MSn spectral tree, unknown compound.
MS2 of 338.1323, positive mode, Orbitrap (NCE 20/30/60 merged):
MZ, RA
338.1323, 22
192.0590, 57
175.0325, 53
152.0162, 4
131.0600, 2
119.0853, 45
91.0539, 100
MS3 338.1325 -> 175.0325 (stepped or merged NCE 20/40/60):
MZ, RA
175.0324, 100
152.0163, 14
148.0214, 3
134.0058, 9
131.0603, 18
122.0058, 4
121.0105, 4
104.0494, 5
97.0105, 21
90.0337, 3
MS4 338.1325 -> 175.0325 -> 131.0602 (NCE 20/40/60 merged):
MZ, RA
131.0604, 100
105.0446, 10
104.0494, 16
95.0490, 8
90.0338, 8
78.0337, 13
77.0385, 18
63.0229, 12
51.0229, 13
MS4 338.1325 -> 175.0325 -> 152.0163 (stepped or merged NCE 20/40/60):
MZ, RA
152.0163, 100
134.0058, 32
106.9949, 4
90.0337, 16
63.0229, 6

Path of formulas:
C19H20N3OS+ -(C10H13NO)-> C9H7N2S+ -(CS)-> C8H7N2+
Q: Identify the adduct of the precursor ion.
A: [M+H]+
Q: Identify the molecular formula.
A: C19H19N3OS
Q: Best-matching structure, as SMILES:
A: CCC(C(=O)NCc1nccnc1-c1cccs1)c1ccccc1
